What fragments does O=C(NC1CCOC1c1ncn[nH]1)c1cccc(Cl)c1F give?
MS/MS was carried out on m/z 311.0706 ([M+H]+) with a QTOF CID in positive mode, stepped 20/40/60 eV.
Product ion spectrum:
108.984, 92 | 110.071, 33 | 128.991, 364 | 137.083, 28 | 138.067, 120 |
156.986, 1000 | 242.038, 28 | 275.051, 45 | 281.061, 21 | 293.060, 164 |
311.071, 685
